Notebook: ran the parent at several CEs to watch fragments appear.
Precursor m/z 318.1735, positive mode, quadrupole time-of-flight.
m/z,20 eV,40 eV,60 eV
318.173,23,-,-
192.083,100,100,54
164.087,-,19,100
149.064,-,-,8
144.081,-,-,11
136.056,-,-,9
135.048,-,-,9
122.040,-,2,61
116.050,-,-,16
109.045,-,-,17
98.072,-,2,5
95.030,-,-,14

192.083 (C11H11FNO+) is most intense at low collision energy but is overtaken by 164.087 (C10H11FN+) at high collision energy.
Question: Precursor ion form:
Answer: [M+H]+
Question: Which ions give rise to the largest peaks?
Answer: 192.083 C11H11FNO+, 164.087 C10H11FN+, 144.081 C10H10N+, 122.040 C7H5FN+, 116.050 C8H6N+, 109.045 C7H6F+, 95.030 C6H4F+
Question: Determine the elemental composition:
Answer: C16H20FN5O
Question: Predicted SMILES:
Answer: Cc1nnc(CNC(=O)c2ccc(N3CCCC3)c(F)c2)n1C
